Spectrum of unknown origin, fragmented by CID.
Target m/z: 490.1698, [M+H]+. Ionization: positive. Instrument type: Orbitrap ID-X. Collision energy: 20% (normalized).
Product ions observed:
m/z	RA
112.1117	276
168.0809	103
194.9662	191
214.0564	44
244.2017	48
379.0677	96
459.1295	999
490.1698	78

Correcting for [M+H]+, the parent compound comes out at 490.1698 - 1.0073 = 489.1625 Da.
Taking C28H28ClN3OS from the 161 candidates at 5 ppm (-3.3 ppm error, RDBE 16).
Subformula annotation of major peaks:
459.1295 C27H24ClN2OS+, loss of methylamine (CH5N)
379.0677 C21H16ClN2OS+, loss of C7H13N
194.9662 C9H4ClOS+, loss of C19H25N3
168.0809 C12H10N+, loss of C16H19ClN2OS
112.1117 C7H14N+, loss of C21H15ClN2OS
Fragment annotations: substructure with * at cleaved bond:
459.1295 *C1CCC(N(Cc2cccc(-c3ccncc3)c2)C(=O)c2sc3ccccc3c2Cl)CC1
379.0677 *N(Cc1cccc(-c2ccncc2)c1)C(=O)c1sc2ccccc2c1Cl
194.9662 *C(=O)c1sc2ccccc2c1Cl
168.0809 *Cc1cccc(-c2ccncc2)c1
ID: CNC1CCC(N(Cc2cccc(-c3ccncc3)c2)C(=O)c2sc3ccccc3c2Cl)CC1  FORMULA: C28H28ClN3OS
Which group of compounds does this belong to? Organoheterocyclic compounds > Pyridines and derivatives > Phenylpyridines
